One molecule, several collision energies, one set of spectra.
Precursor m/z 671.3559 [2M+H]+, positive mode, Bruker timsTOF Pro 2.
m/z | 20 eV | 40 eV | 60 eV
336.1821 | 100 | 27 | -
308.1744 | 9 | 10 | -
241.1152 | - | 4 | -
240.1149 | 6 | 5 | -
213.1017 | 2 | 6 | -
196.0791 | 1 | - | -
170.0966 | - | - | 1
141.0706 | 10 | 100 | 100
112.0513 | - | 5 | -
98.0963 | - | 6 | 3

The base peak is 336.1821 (C19H22N5O+) when the collision energy is low and 141.0706 (C11H9+) when it is high.
FORMULA: C19H21N5O
SMILES: O=C(Cn1cnnn1)N(Cc1cccc2ccccc12)C1CCCC1
